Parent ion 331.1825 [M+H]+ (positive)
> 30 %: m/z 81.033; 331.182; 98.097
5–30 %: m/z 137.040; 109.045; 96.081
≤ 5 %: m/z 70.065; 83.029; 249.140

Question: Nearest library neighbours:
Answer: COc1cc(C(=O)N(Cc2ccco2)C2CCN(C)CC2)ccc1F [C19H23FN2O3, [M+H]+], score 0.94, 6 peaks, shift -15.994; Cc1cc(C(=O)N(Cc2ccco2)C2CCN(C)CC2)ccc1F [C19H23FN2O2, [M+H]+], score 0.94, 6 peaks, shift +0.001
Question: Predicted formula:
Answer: C19H23FN2O2
Question: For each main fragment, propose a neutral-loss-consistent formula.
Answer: 137.040 C8H6FO+, 109.045 C7H6F+, 98.097 C6H12N+, 96.081 C6H10N+, 81.033 C5H5O+, 70.065 C4H8N+
Question: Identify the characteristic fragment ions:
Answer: 109.045 = fluorobenzyl
Question: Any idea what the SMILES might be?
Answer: C1(N(Cc2ccco2)C(=O)c2cc(F)ccc2C)CCN(C)CC1
Question: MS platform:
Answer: Bruker timsTOF Pro 2
Question: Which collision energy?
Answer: stepped 20/40/60 eV
Question: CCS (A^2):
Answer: 175.7
